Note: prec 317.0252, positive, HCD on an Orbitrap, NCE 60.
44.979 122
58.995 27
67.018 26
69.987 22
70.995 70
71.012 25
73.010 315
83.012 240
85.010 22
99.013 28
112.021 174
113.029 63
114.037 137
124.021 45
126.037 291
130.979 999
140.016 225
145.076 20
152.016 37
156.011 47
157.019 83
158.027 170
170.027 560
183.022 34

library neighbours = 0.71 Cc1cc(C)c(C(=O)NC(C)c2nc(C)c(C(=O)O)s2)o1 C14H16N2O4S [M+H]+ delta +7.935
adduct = [M+H]+
formula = C11H12N2O5S2
rdbe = 7
smiles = Cc1nc(CCNS(=O)(=O)c2ccoc2)sc1C(=O)O
